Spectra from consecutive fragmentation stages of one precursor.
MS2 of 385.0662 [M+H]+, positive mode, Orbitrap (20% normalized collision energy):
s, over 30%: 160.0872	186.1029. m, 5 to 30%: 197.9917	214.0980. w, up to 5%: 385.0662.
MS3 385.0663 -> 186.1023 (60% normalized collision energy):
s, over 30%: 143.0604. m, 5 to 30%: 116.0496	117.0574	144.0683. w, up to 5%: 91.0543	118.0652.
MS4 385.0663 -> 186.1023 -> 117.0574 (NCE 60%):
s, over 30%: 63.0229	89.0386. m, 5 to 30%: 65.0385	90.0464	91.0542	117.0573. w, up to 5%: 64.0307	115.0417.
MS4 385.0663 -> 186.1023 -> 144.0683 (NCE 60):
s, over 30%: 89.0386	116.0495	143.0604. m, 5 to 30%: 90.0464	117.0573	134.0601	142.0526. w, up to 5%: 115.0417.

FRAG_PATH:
C18H18BrN4O+ -(C7H6BrNO)-> C11H12N3+ -(C3H5N2)-> C8H7N+
C18H18BrN4O+ -(C7H6BrNO)-> C11H12N3+ -(C2H4N)-> C9H8N2+
Question: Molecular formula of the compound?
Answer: C18H17BrN4O
Question: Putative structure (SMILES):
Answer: c1cccc2[nH]cc(C=NNC(=O)C(C)Nc3ccc(Br)cc3)c12
